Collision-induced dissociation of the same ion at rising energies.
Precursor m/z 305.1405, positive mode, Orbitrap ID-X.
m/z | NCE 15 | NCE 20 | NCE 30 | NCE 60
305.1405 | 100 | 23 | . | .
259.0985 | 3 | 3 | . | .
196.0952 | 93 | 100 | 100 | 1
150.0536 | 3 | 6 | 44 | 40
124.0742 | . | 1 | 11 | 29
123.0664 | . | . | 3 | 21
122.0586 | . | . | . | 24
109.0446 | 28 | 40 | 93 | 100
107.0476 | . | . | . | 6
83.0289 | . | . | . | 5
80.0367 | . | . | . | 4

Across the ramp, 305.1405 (C15H18FN4O2+) is the base peak at the low end and 109.0446 (C7H6F+) at the high end.
Adduct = [M+H]+
Fragments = 196.0952 C8H12N4O2+, 150.0536 C6H6N4O+, 124.0742 C5H8N4+, 123.0664 C5H7N4+, 122.0586 C5H6N4+, 109.0446 C7H6F+
Formula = C15H17FN4O2
Class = Benzylamines
Smiles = O(CC)C(=O)Nc1ccc(NCc2ccc(F)cc2)nc1N
Name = Flupirtine
